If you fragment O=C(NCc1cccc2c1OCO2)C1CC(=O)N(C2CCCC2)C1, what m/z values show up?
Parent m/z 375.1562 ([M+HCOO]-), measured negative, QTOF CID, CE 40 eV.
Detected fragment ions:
strong (>30%): 232.061 [C12H10NO4-] 329.150 [C18H21N2O4-]
medium (5-30%): 91.019 [C6H3O-] 121.029 [C7H5O2-] 161.061 [C10H9O2-] 188.073 [C11H10NO2-] 204.069 [C11H10NO3-] 299.142 [C17H19N2O3-]
weak (<5%): 120.043 178.089 [C10H12NO2-] 231.053 299.130
CCS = 191.6
